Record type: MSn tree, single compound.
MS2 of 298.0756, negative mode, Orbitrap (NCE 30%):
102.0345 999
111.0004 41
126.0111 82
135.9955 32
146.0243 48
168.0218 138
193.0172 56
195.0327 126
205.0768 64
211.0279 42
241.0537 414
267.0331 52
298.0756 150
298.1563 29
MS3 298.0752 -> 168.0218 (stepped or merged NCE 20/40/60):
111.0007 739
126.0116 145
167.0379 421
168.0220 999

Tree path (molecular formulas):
C16H13ClN3O- -(C8H6N2)-> C8H7ClNO-
adduct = [M-H]-
formula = C16H14ClN3O
smiles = CNC(=O)c1cc(Cl)ccc1NCc1ccc(C#N)cc1
